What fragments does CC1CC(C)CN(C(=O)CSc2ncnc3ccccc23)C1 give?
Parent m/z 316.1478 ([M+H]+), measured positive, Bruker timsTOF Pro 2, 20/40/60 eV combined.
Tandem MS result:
70.066	76
83.086	64
95.086	22
97.102	20
112.113	452
114.128	24
126.128	264
129.045	21
131.061	286
140.107	55
170.100	64
175.033	70
186.095	20
203.028	62
205.042	37
316.149	999
